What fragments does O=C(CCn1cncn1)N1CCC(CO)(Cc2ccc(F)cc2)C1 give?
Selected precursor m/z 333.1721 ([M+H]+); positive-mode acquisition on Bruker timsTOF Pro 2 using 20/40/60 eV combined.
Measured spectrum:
333.1725	50
264.1400	100
210.1294	7
192.1191	6
175.0923	9
160.0689	5
147.0611	23
133.0454	5
124.0512	8
109.0453	57
